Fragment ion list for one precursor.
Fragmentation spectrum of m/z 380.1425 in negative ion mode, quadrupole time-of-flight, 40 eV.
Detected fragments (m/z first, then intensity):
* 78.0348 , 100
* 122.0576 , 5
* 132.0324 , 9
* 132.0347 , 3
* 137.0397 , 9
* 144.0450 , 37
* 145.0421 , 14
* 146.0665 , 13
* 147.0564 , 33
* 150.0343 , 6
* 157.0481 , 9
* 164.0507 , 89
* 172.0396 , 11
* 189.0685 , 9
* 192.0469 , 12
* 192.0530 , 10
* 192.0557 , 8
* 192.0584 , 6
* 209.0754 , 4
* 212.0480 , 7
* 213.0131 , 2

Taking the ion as [M+HCOO]-, the neutral mass is 380.1425 - 44.9982 = 335.1443 Da.
Taking C17H19F2N3O2 from the 46 candidates at 10 ppm (-0.7 ppm error, RDBE 9).
Fragment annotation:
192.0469 C10H7FNO2-, loss of C8H13FN2O2
172.0396 C10H6NO2-, loss of C8H14F2N2O2
157.0481 C8H7F2O-, loss of C10H13N3O3
147.0564 C8H7N2O-, loss of C10H13F2NO3
144.0450 C9H6NO-, loss of C9H14F2N2O3
78.0348 C5H4N-, loss of C13H16F2N2O4
Substructure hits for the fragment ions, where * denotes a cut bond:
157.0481 *c1cccc(OCC(F)F)c1
147.0564 *C(=O)NC(C)c1ccncc1
78.0348 *c1ccncc1
These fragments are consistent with 3-{[3-(2,2-difluoroethoxy)phenyl]methyl}-1-[1-(pyridin-4-yl)ethyl]urea, C17H19F2N3O2 (CC(NC(=O)NCc1cccc(OCC(F)F)c1)c1ccncc1).
